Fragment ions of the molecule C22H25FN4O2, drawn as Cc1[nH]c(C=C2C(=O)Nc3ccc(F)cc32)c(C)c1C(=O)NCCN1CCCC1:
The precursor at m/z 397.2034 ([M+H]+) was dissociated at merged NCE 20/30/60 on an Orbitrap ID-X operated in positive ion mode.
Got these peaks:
- LOW ABUNDANCE [0-5%]: 189.0457; 227.0979 [C14H12FN2+]; 237.0820 [C15H10FN2+]
- LESS ABUNDANT [5-30%]: 98.0961 [C6H12N+]; 115.1228 [C6H15N2+]; 210.0712 [C14H9FN+]; 214.0661; 238.0660 [C15H9FNO+]; 255.0925 [C15H12FN2O+]
- ABUNDANT [30-100%]: 283.0876 [C16H12FN2O2+]; 326.1299 [C18H17FN3O2+]; 397.2039 [C22H26FN4O2+]
